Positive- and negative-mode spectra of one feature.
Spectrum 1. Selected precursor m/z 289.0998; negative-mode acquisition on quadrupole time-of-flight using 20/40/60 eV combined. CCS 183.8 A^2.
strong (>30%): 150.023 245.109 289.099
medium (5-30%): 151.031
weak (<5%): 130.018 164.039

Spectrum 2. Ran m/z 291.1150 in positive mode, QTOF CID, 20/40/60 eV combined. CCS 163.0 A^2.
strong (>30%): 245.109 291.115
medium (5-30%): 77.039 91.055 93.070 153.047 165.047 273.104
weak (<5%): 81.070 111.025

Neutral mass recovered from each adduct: 290.1071 from 289.0998 as [M-H]-; 290.1077 from 291.1150 as [M+H]+.
- Empirical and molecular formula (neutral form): C15H15FN2O3
- Fragmentation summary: from the [M+H]+ precursor, 273.104 C15H14FN2O2+; 245.109 C14H14FN2O+; 165.047 C8H6FN2O+; 153.047 C7H6FN2O+; 81.070 C6H9+
- Identify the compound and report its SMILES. O=C(O)C12CCCC1CN(c1nc3cc(F)ccc3o1)C2
